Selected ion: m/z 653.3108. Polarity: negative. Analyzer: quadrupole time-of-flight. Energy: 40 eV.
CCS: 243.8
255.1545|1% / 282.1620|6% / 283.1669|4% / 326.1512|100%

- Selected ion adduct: [2M-H]-
- Suggest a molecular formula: C18H21N3O3
- Determine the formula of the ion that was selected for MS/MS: C36H41N6O6-
- Label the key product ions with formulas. 326.1512 C18H20N3O3-; 282.1620 C17H20N3O-
- Structure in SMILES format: O=C(O)CCC1CCCCN1C(=O)c1cccc(-n2cccn2)c1
- Putative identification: 3-{1-[3-(1H-pyrazol-1-yl)benzoyl]piperidin-2-yl}propanoic acid
